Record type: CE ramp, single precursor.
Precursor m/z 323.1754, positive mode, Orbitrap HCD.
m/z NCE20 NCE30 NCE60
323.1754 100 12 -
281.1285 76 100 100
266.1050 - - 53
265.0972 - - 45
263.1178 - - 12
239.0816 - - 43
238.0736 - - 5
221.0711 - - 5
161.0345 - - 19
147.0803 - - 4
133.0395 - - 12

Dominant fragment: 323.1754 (C20H23N2O2+) at low energy, 281.1285 (C17H17N2O2+) at high energy.
Question: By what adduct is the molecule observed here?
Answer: [M+H]+
Question: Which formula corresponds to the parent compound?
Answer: C20H22N2O2
Question: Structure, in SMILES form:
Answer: c1(=O)nc(-c2ccc(C(C)C)cc2)c2cc(O)ccc2n1C(C)C
